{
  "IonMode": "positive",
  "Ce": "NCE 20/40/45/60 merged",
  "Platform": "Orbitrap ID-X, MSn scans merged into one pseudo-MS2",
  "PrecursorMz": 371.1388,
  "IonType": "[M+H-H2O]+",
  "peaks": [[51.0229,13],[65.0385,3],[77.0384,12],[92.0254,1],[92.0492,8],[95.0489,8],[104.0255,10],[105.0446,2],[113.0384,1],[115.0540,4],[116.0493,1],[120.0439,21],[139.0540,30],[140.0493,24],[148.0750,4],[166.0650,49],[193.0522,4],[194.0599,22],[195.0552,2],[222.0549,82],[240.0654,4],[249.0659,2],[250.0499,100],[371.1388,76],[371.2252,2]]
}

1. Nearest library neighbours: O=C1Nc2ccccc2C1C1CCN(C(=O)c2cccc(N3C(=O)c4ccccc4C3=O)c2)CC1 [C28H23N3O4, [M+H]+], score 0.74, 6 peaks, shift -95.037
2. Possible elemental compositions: C23H20N2O4 (-0.6 ppm), C13H24ClF3N6S (-0.7 ppm), C9H22F5N6O3P (+2.5 ppm), C16H17FN8O3 (+3.4 ppm), C19H27F2O2PS (-4.3 ppm); 67 CHNOPSFCl formulas within 5 ppm
3. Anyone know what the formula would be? C23H20N2O4
4. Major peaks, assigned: 250.0499 C15H8NO3+, 222.0549 C14H8NO2+, 194.0599 C13H8NO+, 166.0650 C12H8N+, 120.0439 C7H6NO+, 104.0255 C7H4O+, 95.0489 C6H7O+, 77.0384 C6H5+
5. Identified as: 2-({3-[(ETHYLANILINO)CARBONYL]ANILINO}CARBONYL)-BENZOIC ACID
6. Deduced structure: CCN(C(=O)c1cccc(NC(=O)c2ccccc2C(=O)O)c1)c1ccccc1
